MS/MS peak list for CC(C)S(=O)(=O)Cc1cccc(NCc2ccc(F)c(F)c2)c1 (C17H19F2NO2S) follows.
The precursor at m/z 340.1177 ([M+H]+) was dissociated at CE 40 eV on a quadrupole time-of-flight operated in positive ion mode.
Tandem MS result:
#peak_mz RA ion
127.036 0.192
165.072 0.150
195.061 0.419
211.080 0.096
212.088 0.626
214.061 0.368
215.068 0.802
216.072 0.446 C14H10F2+
217.070 0.346
218.077 0.179
230.075 0.342 C14H10F2N+
232.094 1.000
CCS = 182.2
